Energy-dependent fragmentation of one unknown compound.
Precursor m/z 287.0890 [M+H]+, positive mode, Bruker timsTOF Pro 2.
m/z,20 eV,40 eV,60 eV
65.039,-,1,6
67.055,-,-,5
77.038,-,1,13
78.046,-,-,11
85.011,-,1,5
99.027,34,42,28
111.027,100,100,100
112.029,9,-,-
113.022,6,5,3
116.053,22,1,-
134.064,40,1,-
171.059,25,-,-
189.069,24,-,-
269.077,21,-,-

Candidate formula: C12H18N2O2S2
Structural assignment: Cc1ccsc1CNC(=O)NCC1(O)CCSC1
